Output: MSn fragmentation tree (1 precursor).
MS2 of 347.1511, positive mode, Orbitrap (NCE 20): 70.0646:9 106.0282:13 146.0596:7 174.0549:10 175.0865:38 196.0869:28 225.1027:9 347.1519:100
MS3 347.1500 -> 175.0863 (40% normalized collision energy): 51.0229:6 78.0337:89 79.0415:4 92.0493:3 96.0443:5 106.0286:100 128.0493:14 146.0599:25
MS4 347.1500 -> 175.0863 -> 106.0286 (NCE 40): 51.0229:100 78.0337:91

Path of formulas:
C20H19N4O2+ -(C10H8N2O)-> C10H11N2O+ -(C4H7N)-> C6H4NO+
ADDUCT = [M+H]+
FORMULA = C20H18N4O2
SMILES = O=C(NC1CCN(C(=O)c2ccncc2)C1)c1ccc2ccccc2n1
